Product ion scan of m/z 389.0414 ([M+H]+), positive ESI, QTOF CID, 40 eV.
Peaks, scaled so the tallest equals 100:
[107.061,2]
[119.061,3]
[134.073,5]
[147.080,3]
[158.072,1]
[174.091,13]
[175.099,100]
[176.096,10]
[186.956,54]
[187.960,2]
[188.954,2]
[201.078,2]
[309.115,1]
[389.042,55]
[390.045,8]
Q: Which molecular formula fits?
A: C17H14BrFN4O
Q: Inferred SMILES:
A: Cc1nc(-c2cccc(NC(=O)Cc3ccc(F)cc3Br)c2)n[nH]1
